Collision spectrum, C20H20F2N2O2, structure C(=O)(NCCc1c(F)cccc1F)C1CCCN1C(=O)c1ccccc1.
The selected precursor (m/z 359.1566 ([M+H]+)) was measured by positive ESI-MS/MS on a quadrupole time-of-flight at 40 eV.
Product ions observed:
- large (30-100%): 105.034
- medium (5-30%): 174.092; 77.039
Collision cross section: 180.3
